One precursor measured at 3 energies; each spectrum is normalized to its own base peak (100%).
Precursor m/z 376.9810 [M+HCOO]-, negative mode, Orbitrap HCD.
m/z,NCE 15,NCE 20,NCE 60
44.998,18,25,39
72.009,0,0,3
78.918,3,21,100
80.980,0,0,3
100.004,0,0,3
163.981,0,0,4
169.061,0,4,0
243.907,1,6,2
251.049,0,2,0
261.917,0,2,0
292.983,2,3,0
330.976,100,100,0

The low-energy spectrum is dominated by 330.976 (C11H12BrN2O3S-), the high-energy spectrum by 78.918 (Br-).
1. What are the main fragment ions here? 330.976 C11H12BrN2O3S-, 78.918 Br-
2. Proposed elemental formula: C11H13BrN2O3S
3. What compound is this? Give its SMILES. O=C(NCC(=O)N1CCOCC1)c1csc(Br)c1
